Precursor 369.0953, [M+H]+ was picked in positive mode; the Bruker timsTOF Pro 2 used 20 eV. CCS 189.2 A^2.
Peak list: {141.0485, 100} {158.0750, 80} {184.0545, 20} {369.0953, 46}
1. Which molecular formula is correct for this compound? C16H18ClFN4OS
2. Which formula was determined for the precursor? C16H19ClFN4OS+
3. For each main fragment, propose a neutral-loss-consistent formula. 184.0545 C7H10N3OS+, 158.0750 C6H12N3S+, 141.0485 C6H9N2S+
4. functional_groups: urea, benzene ring, thiazole, aryl fluoride, aryl chloride
5. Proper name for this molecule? 3-[(1R,2S)-2-(4-chloro-3-fluorophenyl)cyclopropyl]-1-{[2-(dimethylamino)-1,3-thiazol-4-yl]methyl}urea
6. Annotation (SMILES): CN(C)c1nc(CNC(=O)NC2CC2c2ccc(Cl)c(F)c2)cs1
